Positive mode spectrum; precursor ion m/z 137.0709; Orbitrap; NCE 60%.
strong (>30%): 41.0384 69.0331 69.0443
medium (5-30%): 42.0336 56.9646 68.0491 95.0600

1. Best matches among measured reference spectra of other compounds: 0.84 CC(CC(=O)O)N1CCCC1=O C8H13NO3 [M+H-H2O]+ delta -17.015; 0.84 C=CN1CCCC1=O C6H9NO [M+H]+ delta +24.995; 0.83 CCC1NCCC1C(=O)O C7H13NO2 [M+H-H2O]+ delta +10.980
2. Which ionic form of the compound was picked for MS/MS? [M+H-H2O]+
3. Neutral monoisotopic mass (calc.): 154.0742
4. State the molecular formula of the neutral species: C7H10N2O2
5. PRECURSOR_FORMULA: C7H9N2O+
6. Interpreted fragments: 95.0600 C5H7N2+; 69.0443 C3H5N2+; 69.0331 C4H5O+; 41.0384 C3H5+
